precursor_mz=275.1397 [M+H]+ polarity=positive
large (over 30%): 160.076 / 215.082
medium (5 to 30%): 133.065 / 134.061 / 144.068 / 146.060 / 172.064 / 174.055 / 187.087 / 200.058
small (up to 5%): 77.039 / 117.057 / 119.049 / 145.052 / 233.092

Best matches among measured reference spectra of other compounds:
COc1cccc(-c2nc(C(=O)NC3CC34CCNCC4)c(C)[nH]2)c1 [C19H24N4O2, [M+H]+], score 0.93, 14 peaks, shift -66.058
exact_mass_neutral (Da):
274.1317
Determine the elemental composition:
C15H18N2O3
Key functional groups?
ester, methoxy, benzene ring, imidazole
Connectivity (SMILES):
C(=O)(OCCC)c1nc(-c2cccc(OC)c2)[nH]c1C
Which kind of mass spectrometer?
Bruker timsTOF Pro 2
CE:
40 eV
